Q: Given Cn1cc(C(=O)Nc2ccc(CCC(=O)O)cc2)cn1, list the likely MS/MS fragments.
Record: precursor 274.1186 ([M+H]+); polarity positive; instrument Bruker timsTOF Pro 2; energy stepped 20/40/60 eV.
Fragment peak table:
MZ 82.0286, y 3
MZ 91.0545, y 3, ion C7H7+
MZ 109.0400, y 100, ion C5H5N2O+
MZ 214.0979, y 47, ion C12H12N3O+
MZ 256.1079, y 7, ion C14H14N3O2+
MZ 274.1189, y 14, ion C14H16N3O3+
